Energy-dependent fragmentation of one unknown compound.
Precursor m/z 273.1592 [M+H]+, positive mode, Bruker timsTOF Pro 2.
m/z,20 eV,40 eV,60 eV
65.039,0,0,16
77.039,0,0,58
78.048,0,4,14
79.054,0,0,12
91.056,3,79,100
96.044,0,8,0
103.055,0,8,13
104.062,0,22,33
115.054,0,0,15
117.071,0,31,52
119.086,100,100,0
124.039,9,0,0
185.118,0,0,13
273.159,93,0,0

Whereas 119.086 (C9H11+) is the most intense fragment under gentle conditions, 91.056 (C7H7+) prevails under harsh ones.
{"fragments": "119.086 C9H11+, 117.071 C9H9+, 115.054 C9H7+, 104.062 C8H8+, 103.055 C8H7+, 91.056 C7H7+, 79.054 C6H7+, 78.048 C6H6+", "formula": "C16H20N2O2", "smiles": "CCc1ncoc1C(=O)N(C)CCc1ccccc1C"}
